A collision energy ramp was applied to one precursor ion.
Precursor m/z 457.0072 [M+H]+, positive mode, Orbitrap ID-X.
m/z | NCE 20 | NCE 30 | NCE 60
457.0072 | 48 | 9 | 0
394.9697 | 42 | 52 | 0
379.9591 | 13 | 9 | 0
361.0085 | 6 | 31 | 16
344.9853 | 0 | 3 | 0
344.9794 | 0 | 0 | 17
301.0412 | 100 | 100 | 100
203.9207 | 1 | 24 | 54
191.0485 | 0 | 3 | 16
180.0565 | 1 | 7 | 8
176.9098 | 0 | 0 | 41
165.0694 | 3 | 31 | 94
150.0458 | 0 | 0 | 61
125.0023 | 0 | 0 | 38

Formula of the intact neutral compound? C17H15BrClFN4O3. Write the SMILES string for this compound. Cn1cnc2c(F)c(Nc3ccc(Br)cc3Cl)c(C(=O)NOCCO)cc21. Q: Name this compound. Selumetinib.
